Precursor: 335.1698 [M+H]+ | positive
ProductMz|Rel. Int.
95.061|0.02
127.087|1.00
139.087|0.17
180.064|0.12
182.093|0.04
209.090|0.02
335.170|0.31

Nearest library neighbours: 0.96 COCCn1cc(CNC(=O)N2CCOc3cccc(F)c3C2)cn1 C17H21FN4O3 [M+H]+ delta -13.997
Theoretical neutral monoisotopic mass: 334.1617
Which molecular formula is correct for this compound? C14H21F3N4O2
In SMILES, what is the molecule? COCCn1cc(CNC(=O)N2CCCC(C(F)(F)F)C2)cn1
Which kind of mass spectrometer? Bruker timsTOF Pro 2
Collision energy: 20 eV
Collision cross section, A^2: 174.0
